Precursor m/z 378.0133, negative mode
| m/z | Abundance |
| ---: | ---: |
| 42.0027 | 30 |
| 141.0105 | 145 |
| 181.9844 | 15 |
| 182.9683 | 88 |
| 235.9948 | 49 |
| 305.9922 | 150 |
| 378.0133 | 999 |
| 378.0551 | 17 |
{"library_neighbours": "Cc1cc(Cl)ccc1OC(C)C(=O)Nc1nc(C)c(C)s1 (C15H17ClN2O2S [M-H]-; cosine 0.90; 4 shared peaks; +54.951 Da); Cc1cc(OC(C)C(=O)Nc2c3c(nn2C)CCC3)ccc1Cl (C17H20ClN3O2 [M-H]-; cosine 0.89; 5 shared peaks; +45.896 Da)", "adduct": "[M-H]-", "neutral_mass": "379.0216", "candidate_formulas": "C10H16Cl2F5NO2S (+1.8 ppm), C9H13F3N3O6PS (-2.4 ppm), C16H14ClN3O2S2 (-2.7 ppm), C13H9N5O7S (-4.5 ppm); 89 CHNOPSFCl formulas within 5 ppm", "formula": "C16H14ClN3O2S2", "smiles": "Cc1cc(Cl)ccc1OC(C)C(=O)Nc1nnc(-c2cccs2)s1", "instrument": "Orbitrap ID-X", "collision_energy": "20% (normalized)"}
